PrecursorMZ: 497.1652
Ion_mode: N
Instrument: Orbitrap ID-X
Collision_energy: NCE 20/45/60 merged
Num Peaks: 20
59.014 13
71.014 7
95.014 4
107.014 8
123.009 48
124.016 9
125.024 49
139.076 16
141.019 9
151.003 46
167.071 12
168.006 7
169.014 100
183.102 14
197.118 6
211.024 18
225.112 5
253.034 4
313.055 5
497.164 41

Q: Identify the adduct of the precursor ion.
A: [M-H]-
Q: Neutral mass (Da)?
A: 498.1737
Q: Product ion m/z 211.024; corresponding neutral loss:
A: C14H22O6
Q: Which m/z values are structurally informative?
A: 169.014 = gallate; 59.014 = acetate or sugar cross-ring ion
Q: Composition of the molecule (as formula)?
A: C23H30O12
Q: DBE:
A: 9
Q: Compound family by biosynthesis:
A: Shikimates and Phenylpropanoids / Phenolic acids (C6-C1) / Gallotannins
Q: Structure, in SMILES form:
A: OC1C(COC(=O)C2=CCC(C(C)(C)O)CC2)OC(Oc2c(O)cc(C(=O)O)cc2O)C(O)C1O
